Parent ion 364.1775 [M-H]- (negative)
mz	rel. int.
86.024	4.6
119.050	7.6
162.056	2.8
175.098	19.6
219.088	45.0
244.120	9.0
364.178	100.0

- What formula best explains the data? C20H23N5O2
- Neutral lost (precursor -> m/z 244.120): C8H8O
- Which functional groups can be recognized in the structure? amide; benzene ring; morpholine; pyrazole
- Proposed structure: Cc1nn(C)c(C)c1-c1cc(C(=O)N2CCOC(c3ccccc3)C2)[nH]n1
- MS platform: Orbitrap ID-X
- Which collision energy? NCE 20%
